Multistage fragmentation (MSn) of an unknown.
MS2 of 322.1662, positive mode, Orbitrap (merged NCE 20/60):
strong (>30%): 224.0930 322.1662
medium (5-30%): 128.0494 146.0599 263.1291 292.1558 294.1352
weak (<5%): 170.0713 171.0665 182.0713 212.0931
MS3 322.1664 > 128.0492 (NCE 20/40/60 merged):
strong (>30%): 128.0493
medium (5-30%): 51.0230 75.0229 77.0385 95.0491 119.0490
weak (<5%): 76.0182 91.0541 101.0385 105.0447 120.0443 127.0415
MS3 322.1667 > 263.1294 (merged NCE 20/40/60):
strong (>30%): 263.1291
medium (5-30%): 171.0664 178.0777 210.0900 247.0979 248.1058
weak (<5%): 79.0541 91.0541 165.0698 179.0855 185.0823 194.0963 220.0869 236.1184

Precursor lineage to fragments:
C18H20N5O+ -(C2H5NO)-> C16H15N4+
Question: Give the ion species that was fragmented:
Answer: [M+H]+
Question: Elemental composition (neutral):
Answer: C18H19N5O
Question: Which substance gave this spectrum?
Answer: 7-{5-phenyl-[1,2,4]triazolo[1,5-a]pyrimidin-7-yl}-1-oxa-7-azaspiro[3.5]nonane
Question: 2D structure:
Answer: c1ccc(-c2cc(N3CCC4(CCO4)CC3)n3ncnc3n2)cc1
